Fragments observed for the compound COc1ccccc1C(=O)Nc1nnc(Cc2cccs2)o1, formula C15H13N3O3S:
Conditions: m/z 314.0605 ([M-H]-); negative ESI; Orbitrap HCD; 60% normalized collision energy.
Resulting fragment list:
strong (>30%): 132.032 160.027 175.050
medium (5-30%): 41.998 [CNO-] 89.026 [C6H3N-] 117.021 [C7H3NO-]
